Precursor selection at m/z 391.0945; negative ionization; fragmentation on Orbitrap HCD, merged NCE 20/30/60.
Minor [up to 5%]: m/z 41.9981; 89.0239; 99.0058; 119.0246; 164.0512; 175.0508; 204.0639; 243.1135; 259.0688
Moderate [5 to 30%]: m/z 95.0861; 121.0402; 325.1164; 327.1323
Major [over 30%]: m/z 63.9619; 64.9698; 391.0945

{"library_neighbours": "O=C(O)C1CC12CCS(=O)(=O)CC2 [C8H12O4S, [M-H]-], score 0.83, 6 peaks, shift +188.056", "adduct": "[M-H]-", "candidate_formulas": "C16H19F3N2O4S (0.0 ppm), C22H12N6O2 (-1.0 ppm), C13H18ClFN6O5 (+1.7 ppm), C14H26Cl2O8 (+3.3 ppm), C18H21Cl2F3N2 (-4.1 ppm); 97 CHNOPSFCl formulas within 5 ppm", "formula": "C16H19F3N2O4S", "neutral_losses": "O2S (sulfur dioxide) to 327.1323", "smiles": "O=C(NCc1ccc(OCC(F)(F)F)nc1)C1CC12CCS(=O)(=O)CC2"}
